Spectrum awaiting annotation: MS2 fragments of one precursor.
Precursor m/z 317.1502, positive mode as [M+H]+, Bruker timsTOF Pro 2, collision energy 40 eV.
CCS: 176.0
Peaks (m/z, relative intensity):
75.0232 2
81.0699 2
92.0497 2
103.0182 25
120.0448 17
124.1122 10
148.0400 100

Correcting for [M+H]+, the parent compound comes out at 317.1502 - 1.0073 = 316.1429 Da.
Considering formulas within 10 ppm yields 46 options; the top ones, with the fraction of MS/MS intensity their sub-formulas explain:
C10H20N8O2S -0.2 ppm, 100%
C17H20N2O4 +1.9 ppm, 100%
C11H21N6O3P +5.2 ppm, 100%
Coverage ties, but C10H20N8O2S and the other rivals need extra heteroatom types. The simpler C17H20N2O4 is right (+1.9 ppm; RDBE 9).
Main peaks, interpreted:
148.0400 C8H6NO2+, loss of C9H15NO2
124.1122 C8H14N+, loss of C9H7NO4
120.0448 C7H6NO+, loss of C10H15NO3
103.0182 C7H3O+, loss of C10H18N2O3
Structure: NC(=O)c1ccc(C(=O)N2C(C(=O)O)CC3CCCCC32)cc1 (C17H20N2O4).
